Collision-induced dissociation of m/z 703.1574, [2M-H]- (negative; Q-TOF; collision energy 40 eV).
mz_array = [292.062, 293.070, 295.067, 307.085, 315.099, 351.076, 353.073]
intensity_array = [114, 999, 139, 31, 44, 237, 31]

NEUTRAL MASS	352.0826
FORMULA	C16H17ClN2O5
GROUPS	carboxylic acid; amide; benzene ring; aryl chloride
SMILES	Cc1noc(C)c1C(C)C(=O)Nc1ccc(OCC(=O)O)c(Cl)c1
NAME	2-{2-chloro-4-[2-(3,5-dimethyl-1,2-oxazol-4-yl)propanamido]phenoxy}acetic acid
